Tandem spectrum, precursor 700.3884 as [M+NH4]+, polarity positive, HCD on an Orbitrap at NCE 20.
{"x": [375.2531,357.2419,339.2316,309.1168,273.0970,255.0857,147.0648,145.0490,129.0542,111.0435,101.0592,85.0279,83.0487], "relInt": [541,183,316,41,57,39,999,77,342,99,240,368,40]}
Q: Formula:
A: C35H54O13
Q: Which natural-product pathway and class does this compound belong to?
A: Terpenoids; Steroids; Cardenolides
Q: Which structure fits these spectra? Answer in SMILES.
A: CC1OC(OC2CCC3(C)C(CCC4C3CCC3(C)C(C5=CC(=O)OC5)CCC43O)C2)C(OC2OC(CO)C(O)C(O)C2O)C(O)C1O
Q: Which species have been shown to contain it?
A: Digitalis lanata
